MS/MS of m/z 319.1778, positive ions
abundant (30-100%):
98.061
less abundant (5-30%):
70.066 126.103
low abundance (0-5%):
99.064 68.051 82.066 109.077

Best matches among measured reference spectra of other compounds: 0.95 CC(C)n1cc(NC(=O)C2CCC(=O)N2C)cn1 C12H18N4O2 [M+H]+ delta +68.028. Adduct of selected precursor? [M+H]+. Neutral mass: 318.1692. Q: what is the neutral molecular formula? C16H22N4O3. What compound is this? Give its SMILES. CN1C(=O)CCC1C(=O)N1CCC(c2noc(C3CC3)n2)CC1. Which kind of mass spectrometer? Bruker timsTOF Pro 2. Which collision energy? 60 eV.
